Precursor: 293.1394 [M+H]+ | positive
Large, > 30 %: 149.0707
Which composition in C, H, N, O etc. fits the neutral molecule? C17H16N4O. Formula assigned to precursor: C17H17N4O+. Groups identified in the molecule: amide, benzene ring, pyridine, pyrazole. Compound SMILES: O=C(Nc1cccc2cccnc12)c1cnn2c1CCCC2. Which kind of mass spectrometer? Orbitrap ID-X. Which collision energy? NCE 30.
